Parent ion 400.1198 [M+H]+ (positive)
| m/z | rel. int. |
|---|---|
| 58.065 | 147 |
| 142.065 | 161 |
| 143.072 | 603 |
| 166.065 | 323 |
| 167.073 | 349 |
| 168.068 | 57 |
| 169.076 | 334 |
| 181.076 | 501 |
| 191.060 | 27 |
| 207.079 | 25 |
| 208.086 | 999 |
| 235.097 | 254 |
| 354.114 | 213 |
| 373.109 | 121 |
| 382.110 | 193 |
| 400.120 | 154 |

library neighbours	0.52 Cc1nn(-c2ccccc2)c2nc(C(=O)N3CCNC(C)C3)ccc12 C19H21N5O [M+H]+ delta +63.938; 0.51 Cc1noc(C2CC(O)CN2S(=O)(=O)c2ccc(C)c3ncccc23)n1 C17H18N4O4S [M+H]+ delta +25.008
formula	C22H14FN5O2
neutral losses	H2O (water) to 382.110; CH2O2 (formic acid (or H2O + CO)) to 354.114
smiles	O=C(O)c1ccc(-c2cnc3ncc(Cc4ccc5ncccc5c4)n3n2)cc1F
instrument	Orbitrap ID-X
collision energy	NCE 45%
